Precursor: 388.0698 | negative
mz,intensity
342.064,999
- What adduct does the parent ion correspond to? [M+HCOO]-
- Give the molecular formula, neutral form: C13H12F3N5OS
- Fragmentation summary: 342.064 C13H11F3N5OS-
- Neutral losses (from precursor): CH2O2 (formic acid from the adduct) to 342.064
- Any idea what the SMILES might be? Cc1nnc(N2CC(NC(=O)c3ccc(C(F)(F)F)nc3)C2)s1
- Name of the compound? N-[1-(5-Methyl-1,3,4-thiadiazol-2-yl)azetidin-3-yl]-6-(trifluoromethyl)pyridine-3-carboxamide
- Instrument: Orbitrap ID-X
- Collision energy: 15% (normalized)
